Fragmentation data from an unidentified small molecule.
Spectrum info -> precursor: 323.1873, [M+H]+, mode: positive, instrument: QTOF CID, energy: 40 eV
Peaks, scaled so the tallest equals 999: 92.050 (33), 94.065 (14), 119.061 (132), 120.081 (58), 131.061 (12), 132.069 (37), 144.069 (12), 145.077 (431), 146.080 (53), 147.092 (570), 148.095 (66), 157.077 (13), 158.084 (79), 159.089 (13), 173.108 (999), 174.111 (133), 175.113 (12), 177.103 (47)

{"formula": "C19H22N4O", "smiles": "CCn1c(C(C)NCC(=O)Nc2ccccc2)nc2ccccc21", "name": "2-{[1-(1-ethyl-1H-1,3-benzodiazol-2-yl)ethyl]amino}-N-phenylacetamide"}
